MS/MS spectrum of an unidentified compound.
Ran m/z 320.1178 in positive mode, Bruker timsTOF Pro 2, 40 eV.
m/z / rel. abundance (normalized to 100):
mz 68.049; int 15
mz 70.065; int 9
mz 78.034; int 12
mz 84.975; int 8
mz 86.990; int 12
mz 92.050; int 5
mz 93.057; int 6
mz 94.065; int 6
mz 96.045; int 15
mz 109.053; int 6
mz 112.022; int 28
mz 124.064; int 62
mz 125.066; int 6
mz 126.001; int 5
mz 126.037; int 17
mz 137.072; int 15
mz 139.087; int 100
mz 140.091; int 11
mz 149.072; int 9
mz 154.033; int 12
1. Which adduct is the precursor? [M+H]+
2. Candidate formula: C14H17N5O2S
3. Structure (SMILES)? CN(C)c1ncccc1OC1CCN(C(=O)c2cnns2)C1
